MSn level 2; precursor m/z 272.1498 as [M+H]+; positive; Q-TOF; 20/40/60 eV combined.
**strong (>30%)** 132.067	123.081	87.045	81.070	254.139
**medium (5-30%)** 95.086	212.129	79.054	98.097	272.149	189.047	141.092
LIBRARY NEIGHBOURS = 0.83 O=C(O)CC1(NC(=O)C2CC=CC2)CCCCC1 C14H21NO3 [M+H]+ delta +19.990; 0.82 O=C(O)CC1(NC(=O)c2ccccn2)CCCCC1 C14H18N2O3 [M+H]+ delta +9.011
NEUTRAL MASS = 271.1420
FORMULA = C13H21NO5
SMILES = O=C(O)CC1(NC(=O)C2COCCO2)CCCCC1
NAME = 2-[1-(1,4-dioxane-2-amido)cyclohexyl]acetic acid
